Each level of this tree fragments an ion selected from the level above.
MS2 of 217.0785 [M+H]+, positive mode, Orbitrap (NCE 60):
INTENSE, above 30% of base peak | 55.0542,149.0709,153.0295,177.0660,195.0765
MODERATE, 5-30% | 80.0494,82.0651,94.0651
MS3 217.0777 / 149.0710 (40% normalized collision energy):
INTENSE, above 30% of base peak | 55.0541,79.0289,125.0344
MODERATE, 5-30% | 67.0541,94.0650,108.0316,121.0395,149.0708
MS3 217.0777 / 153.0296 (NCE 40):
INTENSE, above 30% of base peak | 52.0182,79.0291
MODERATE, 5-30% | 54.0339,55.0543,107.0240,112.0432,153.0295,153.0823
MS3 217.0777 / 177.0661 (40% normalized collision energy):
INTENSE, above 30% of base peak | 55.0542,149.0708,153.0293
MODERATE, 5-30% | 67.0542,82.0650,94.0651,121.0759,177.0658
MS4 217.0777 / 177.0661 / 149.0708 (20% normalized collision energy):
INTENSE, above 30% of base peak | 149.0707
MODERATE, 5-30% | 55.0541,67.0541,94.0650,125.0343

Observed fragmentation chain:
C9H11F2N2O2+, minus CH2F2O gives C8H9N2O+
C9H11F2N2O2+, minus F2H2 gives C9H9N2O2+, minus CO gives C8H9N2O+
Which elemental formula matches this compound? C9H10F2N2O2
Which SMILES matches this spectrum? C1CCCn2c1nc(C(F)F)c2C(=O)O
